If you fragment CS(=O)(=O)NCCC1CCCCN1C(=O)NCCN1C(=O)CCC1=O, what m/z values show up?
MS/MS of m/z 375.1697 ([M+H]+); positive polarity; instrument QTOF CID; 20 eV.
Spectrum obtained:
moz: 207.1169 relInt: 100 ann: C8H19N2O2S+,
moz: 233.0961 relInt: 97 ann: C9H17N2O3S+,
moz: 375.1706 relInt: 63 ann: C15H27N4O5S+,
moz: 155.1188 relInt: 31 ann: C8H15N2O+,
moz: 143.0826 relInt: 11 ann: C6H11N2O2+
CCS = 183.8
